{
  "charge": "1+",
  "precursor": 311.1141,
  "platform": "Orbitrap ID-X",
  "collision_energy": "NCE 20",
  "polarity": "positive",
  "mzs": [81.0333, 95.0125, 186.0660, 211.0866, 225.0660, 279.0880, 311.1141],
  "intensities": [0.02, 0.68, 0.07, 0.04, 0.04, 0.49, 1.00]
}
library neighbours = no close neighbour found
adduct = [M+H]+
candidate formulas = C16H14N4O3 (+0.8 ppm), C11H15ClN8O (+3.5 ppm), C10H15N8O2P (+4.1 ppm); 22 CHNOPSFCl formulas within 5 ppm
formula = C16H14N4O3
groups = methoxy, benzene ring, furan, imidazole
smiles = COCc1nc2ccccc2n1Cc1noc(-c2ccco2)n1
